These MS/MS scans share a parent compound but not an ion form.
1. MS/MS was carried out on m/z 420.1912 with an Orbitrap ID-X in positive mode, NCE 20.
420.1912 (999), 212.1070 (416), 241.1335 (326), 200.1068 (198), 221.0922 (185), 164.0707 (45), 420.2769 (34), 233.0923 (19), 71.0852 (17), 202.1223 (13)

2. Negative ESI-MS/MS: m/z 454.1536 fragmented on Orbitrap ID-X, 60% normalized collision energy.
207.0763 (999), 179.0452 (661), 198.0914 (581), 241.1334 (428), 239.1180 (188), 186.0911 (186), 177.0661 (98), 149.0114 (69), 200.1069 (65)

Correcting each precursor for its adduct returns 419.1839 from 420.1912 as [M+H]+, 419.1842 from 454.1536 as [M+Cl]-.
FORMULA	C24H25N3O4
FRAGMENTS	from the [M+Cl]- precursor, 239.1180 C15H15N2O-; 177.0661 C9H9N2O2-
SMILES	N(C(=O)CN1CCc2[nH]c3c(C)cc(C)cc3c(=O)c2C1)c1ccc2c(c1)OCCO2
